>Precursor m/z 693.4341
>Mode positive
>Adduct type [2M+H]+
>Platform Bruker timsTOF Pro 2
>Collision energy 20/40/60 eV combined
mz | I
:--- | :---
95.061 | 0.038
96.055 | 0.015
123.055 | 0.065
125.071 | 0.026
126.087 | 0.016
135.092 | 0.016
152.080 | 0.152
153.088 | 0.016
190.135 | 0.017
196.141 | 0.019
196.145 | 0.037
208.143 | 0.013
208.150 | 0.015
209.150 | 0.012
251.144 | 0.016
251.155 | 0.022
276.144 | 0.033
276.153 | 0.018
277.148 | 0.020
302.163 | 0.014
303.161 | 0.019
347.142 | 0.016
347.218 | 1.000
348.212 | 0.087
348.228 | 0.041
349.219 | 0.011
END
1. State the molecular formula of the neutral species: C17H26N6O2
2. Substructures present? amide; tertiary amine; morpholine; imidazole; pyrazole
3. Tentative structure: c1cnn(C)c1C1C(CNC(=O)Cc2nc[nH]c2C)OCCN1CC
